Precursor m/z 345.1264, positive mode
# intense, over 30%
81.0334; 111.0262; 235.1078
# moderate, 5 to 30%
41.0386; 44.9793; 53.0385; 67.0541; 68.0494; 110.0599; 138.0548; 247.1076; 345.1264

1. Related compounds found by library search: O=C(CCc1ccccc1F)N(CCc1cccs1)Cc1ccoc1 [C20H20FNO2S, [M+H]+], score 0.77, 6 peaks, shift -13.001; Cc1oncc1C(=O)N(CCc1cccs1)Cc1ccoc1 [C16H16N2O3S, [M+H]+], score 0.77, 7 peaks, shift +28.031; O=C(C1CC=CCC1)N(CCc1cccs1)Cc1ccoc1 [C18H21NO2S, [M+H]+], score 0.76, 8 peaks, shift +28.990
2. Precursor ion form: [M+H]+
3. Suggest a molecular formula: C18H20N2O3S
4. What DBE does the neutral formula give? 10
5. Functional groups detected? amide; furan; thiophene
6. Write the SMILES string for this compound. Cc1noc(C)c1CC(=O)N(CCc1cccs1)Cc1ccoc1
7. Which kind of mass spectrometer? Orbitrap ID-X, MSn scans merged into one pseudo-MS2
8. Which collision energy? merged NCE 20/30/40/60
